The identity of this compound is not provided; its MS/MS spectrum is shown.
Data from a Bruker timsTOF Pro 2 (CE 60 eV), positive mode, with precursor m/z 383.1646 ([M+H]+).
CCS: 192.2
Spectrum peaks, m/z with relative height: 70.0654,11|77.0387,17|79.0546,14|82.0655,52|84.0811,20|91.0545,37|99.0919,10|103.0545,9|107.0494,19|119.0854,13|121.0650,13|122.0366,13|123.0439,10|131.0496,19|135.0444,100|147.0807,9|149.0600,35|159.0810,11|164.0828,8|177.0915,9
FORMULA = C18H26N2O5S
NAME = N-(1-{2-[(2,2-dimethyl-2,3-dihydro-1-benzofuran-7-yl)oxy]acetyl}piperidin-4-yl)methanesulfonamide
SMILES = CC1(C)Cc2cccc(OCC(=O)N3CCC(NS(C)(=O)=O)CC3)c2O1
